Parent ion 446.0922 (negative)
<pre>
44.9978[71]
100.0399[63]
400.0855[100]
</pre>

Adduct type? [M+HCOO]-
Write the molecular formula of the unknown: C20H17ClFN3O3
Structure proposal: CC(CO)NC(=O)c1cc(-c2ccc(Cl)cc2)nn(-c2cccc(F)c2)c1=O
MS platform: Orbitrap ID-X
Which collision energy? NCE 15
